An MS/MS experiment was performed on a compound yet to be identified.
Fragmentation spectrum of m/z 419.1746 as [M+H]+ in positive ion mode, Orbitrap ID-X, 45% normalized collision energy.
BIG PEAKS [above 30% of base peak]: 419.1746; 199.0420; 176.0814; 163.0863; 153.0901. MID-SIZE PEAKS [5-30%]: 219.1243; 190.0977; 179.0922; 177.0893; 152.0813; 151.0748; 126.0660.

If [M+H]+ is correct, the neutral compound is 419.1746 - 1.0073 = 418.1673 Da.
Mass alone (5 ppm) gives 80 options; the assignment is C20H26N4O4S, error -0.4 ppm, RDBE 10.
Assigned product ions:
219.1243 C11H15N4O+, loss of C9H12O3S
199.0420 C9H11O3S+, loss of C11H16N4O
190.0977 C10H12N3O+, loss of C10H15NO3S
177.0893 C9H11N3O+, loss of C11H16NO3S
176.0814 C9H10N3O+, loss of C11H17NO3S
163.0863 C9H11N2O+, loss of C11H16N2O3S
152.0813 C7H10N3O+, loss of C13H17NO3S
126.0660 C5H8N3O+, loss of C15H19NO3S
Structural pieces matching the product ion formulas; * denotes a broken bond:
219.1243 *N1CC2CN(c3nccc(OC)n3)CC2C1
199.0420 *S(=O)(=O)c1ccc(OCC)c(C)c1
177.0893 *C1CN(c2nccc(OC)n2)CC1*
176.0814 *C1CN(c2nccc(OC)n2)CC1*
In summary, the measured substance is CCOc1ccc(S(=O)(=O)N2CC3CN(c4nccc(OC)n4)CC3C2)cc1C, of composition C20H26N4O4S.
